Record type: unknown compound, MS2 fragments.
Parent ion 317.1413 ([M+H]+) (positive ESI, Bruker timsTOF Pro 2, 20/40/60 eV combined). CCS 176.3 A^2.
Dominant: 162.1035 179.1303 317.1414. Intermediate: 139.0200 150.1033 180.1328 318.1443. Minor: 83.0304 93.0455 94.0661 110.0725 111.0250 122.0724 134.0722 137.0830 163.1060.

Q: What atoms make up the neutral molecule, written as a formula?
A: C16H17FN4O2
Q: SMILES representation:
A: O=C(NCc1nnc(C2CC2)n1C1CC1)c1ccc(F)cc1O
